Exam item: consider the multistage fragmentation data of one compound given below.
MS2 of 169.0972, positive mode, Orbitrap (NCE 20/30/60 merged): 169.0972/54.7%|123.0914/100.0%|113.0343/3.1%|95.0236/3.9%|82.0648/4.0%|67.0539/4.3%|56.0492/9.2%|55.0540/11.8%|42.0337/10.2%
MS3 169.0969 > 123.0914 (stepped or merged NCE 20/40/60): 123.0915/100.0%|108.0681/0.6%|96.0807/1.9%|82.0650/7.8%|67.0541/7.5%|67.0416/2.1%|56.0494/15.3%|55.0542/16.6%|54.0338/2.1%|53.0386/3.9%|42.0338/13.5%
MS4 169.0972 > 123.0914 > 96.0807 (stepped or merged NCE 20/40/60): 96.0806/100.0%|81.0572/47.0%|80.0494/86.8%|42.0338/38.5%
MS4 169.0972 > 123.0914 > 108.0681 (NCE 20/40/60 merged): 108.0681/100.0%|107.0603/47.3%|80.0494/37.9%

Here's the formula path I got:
C8H13N2O2+ -(CH2O2)-> C7H11N2+ -(CHN)-> C6H10N+
C8H13N2O2+ -(CH2O2)-> C7H11N2+ -(CH3)-> C6H8N2+
1. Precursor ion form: [M+H]+
2. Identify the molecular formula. C8H12N2O2
3. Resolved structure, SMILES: Cc1nn(CC(=O)O)c(C)c1C
